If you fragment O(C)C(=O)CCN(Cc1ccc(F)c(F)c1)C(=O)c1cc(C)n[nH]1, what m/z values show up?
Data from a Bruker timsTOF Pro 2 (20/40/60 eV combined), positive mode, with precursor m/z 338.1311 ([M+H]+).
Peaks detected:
127.0362:100[C7H5F2+] 338.1315:14[C16H18F2N3O3+] 109.0407:13 264.0948:9[C13H12F2N3O+] 306.1058:7[C15H14F2N3O2+] 235.0690:6[C12H9F2N2O+] 101.0207:5 107.0302:3 209.0892:3 178.0620:2 230.0996:2[C11H14F2NO2+]
